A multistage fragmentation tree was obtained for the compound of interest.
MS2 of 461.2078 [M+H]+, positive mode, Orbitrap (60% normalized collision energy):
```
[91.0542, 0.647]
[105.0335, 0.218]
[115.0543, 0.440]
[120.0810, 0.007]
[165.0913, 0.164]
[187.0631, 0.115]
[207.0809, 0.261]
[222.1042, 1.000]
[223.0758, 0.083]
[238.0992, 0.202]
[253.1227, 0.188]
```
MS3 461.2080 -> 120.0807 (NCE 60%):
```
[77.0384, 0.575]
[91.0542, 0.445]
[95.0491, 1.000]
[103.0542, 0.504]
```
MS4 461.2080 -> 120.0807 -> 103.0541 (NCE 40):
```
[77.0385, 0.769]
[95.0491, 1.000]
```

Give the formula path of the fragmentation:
C27H29N2O5+ -(C19H19NO5)-> C8H10N+ -(H3N)-> C8H7+
Question: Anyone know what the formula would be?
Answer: C27H28N2O5
Question: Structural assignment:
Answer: c12cc(OC)c(OC)cc1CCN(C(=O)NC(Cc1ccccc1)C(=O)O)C2c1ccccc1
